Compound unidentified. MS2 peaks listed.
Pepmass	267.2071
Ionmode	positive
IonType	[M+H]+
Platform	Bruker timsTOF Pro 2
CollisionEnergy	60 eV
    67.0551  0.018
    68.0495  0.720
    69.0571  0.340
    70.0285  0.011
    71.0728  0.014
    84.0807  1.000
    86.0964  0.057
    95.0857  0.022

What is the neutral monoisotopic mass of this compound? 266.1994. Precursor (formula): C15H27N2O2+. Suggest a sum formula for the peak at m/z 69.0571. C4H7N+. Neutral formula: C15H26N2O2. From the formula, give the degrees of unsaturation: 4. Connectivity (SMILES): CN(C)C1(C(=O)N2CCOC3(CCCCC3)C2)CC1.
